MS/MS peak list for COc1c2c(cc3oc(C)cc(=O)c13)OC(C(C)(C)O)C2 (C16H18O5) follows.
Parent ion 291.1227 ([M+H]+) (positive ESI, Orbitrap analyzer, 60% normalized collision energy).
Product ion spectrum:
#mass	int	Annotation
59.0490	23	C3H7O+
151.0389	8
161.0597	8	C10H9O2+
189.0547	10	C11H9O3+
191.0704	14	C11H11O3+
201.0547	12	C12H9O3+
204.0418	8	C11H8O4+
205.0497	43	C11H9O4+
217.0498	36	C12H9O4+
218.0576	9	C12H10O4+
219.0655	75	C12H11O4+
243.0655	100	C14H11O4+
